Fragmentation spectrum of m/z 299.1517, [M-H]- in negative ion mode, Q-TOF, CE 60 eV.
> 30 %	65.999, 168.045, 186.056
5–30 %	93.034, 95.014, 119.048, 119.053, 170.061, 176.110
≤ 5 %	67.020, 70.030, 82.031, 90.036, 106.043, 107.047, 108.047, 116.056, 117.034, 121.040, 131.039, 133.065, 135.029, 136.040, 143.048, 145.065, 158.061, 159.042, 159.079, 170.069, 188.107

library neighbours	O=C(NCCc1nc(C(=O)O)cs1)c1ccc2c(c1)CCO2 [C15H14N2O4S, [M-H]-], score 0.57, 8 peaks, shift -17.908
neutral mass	300.1586
candidate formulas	C16H20N4O2 (+1.2 ppm), C12H25FO7 (+1.8 ppm), C8H25ClN8S (-7.2 ppm); 25 CHNOPSFCl formulas within 10 ppm
formula	C16H20N4O2
groups	amide, benzene ring, piperidine
smiles	CCOc1ccccc1C1CCN(C(=O)c2c[nH]nn2)CC1
